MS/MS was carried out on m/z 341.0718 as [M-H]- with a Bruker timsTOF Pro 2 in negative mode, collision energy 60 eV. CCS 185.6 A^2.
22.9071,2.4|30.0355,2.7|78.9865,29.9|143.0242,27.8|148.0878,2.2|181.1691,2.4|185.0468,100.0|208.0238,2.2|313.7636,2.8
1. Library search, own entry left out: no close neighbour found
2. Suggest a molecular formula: C16H14N4O3S
3. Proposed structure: CS(=O)(=O)c1cccc(C(=O)Nc2cccc(-c3nnc[nH]3)c2)c1
